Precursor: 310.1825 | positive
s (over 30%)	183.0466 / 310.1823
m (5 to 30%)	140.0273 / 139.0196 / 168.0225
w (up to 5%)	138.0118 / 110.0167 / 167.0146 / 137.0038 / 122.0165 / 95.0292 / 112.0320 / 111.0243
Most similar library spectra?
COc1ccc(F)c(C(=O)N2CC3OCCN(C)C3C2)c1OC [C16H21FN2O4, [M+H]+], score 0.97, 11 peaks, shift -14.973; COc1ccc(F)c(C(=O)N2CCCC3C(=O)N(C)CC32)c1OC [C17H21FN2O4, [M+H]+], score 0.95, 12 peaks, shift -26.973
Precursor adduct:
[M+H]+
Best-fit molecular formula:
C17H24FNO3
Major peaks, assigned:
183.0466 C9H8FO3+, 140.0273 C7H5FO2+, 139.0196 C7H4FO2+, 138.0118 C7H3FO2+
Detected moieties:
amide, methoxy, benzene ring, aryl fluoride
Resolved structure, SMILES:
CCC1CCCN(C(=O)c2c(F)ccc(OC)c2OC)CC1
Give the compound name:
4-ethyl-1-(6-fluoro-2,3-dimethoxybenzoyl)azepane
Which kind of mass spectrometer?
Bruker timsTOF Pro 2
Energy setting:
20/40/60 eV combined
Collision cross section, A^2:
169.6
